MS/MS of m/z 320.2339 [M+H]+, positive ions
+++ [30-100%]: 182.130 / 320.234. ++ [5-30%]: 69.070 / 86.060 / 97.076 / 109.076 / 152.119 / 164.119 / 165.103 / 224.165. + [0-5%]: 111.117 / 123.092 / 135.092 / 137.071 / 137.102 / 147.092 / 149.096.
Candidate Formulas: C18H29N3O2 (+2.0 ppm), C16H34NO3P (-3.2 ppm), C13H30ClN7 (+4.7 ppm), C11H26FN9O (+6.9 ppm), C16H28F3N3 (+9.7 ppm); 10 CHNOPSFCl formulas within 10 ppm
Formula: C18H29N3O2
Smiles: Cc1nn(C)cc1C1OCCC1NC(=O)C1CC(C(C)(C)C)C1
Instrument: Bruker timsTOF Pro 2
Collision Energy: 20/40/60 eV combined
Ccs: 189.1
